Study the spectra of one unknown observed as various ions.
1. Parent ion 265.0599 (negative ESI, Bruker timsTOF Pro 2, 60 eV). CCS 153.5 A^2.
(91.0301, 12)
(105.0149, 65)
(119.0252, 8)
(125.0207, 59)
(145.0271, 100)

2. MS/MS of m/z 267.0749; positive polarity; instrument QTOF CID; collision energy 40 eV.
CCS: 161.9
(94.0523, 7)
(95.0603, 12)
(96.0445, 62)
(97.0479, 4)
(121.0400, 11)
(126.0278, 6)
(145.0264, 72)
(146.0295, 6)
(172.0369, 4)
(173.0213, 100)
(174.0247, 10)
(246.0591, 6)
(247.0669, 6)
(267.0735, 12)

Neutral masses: 266.0672 from 265.0599 as [M-H]-; 266.0676 from 267.0749 as [M+H]+.
Q: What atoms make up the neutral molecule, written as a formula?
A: C13H9F3N2O
Q: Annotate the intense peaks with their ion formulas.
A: from the [M-H]- precursor, 145.0271 C7H4F3-; 125.0207 C7H3F2-; 119.0252 C6H3N2O-; 105.0149 C7H2F-; 91.0301 C5H3N2-
Q: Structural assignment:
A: c1cncc(NC(=O)c2cccc(C(F)(F)F)c2)c1
